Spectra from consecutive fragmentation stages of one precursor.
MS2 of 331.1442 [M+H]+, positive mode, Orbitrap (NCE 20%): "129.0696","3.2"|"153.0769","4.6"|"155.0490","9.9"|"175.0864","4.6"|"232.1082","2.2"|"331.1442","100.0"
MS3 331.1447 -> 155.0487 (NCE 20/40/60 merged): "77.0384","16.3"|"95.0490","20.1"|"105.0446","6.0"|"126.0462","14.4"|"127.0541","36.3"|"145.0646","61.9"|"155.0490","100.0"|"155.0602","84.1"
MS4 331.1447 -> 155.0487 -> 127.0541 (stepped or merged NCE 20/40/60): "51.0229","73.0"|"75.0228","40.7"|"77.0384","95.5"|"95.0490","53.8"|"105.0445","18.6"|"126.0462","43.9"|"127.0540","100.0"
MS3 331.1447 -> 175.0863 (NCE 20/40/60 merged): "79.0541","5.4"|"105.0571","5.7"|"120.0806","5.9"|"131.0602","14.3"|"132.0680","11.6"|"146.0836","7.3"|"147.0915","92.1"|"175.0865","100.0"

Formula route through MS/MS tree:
C21H19N2O2+ -(C10H12N2O)-> C11H7O+ -(CO)-> C10H7+
C21H19N2O2+ -(C11H8O)-> C10H11N2O+
- What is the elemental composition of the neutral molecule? C21H18N2O2
- Compound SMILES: CN1C(=O)CCc2cc(NC(=O)c3cccc4ccccc34)ccc21
